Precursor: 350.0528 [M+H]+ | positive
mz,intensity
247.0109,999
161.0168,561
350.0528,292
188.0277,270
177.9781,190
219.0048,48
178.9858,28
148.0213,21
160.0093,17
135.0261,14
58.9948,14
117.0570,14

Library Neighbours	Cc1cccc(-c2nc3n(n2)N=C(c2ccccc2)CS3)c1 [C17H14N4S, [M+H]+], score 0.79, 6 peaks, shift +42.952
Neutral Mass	349.0456
Candidate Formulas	C17H11N5S2 (-0.2 ppm), C10H21Cl2N3O2S2 (+0.9 ppm), C15H13FN3O2PS (+1.5 ppm); 51 CHNOPSFCl formulas within 5 ppm
Formula	C17H11N5S2
Precursor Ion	C17H12N5S2+
Smiles	c1ccc(C2=Nn3c(nnc3-c3nc4ccccc4s3)SC2)cc1
Name	2-(6-Phenyl-7H-1,2,4-triazolo[3,4-b][1,3,4]thiadiazin-3-yl)-1,3- benzothiazole
Instrument	Orbitrap ID-X
Collision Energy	NCE 30
